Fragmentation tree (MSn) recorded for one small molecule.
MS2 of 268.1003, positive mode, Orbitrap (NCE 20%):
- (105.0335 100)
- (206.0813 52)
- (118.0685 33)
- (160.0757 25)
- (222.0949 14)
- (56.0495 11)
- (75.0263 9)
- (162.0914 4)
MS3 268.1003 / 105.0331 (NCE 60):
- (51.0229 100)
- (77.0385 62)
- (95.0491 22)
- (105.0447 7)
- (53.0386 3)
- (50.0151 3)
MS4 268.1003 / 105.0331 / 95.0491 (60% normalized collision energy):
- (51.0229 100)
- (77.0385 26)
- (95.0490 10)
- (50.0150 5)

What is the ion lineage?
C13H18NO3S+, minus C6H13NO2S gives C7H5O+
ADDUCT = [M+H]+
FORMULA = C13H17NO3S
SMILES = CCSCCC(NC(=O)c1ccccc1)C(=O)O
